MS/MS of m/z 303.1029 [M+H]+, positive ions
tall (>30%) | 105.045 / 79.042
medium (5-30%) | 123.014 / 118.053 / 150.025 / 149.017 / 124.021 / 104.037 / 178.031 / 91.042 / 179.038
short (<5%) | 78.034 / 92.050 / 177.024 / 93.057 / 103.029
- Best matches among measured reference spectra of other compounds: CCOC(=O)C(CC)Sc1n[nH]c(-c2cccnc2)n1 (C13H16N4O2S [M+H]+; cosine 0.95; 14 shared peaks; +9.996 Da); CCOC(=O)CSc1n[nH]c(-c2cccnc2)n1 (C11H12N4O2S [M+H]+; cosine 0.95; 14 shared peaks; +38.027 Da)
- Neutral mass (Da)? 302.0950
- Write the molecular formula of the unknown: C13H14N6OS
- Which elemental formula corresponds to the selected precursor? C13H15N6OS+
- Label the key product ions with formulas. 179.038 C7H7N4S+; 105.045 C6H5N2+; 79.042 C5H5N+; 78.034 C5H4N+
- Annotation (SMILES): n1[nH]c(-c2cccnc2)nc1SCc1noc(C(C)C)n1
- MS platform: Bruker timsTOF Pro 2
- Which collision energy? 60 eV
- CCS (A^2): 177.1
